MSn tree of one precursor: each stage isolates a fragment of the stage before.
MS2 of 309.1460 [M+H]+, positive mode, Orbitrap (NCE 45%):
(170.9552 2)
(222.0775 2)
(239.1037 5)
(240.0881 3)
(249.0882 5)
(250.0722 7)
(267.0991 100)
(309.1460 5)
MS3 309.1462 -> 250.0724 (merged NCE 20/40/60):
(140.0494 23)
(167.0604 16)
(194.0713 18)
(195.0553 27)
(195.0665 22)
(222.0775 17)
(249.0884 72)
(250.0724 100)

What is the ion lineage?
C16H17N6O+ -(C3H9N)-> C13H8N5O+
1. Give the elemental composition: C16H16N6O
2. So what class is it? Hydroxyindoles
3. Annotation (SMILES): CC(C)n1nc(-c2cc3cc(O)ccc3[nH]2)c2c(N)ncnc21
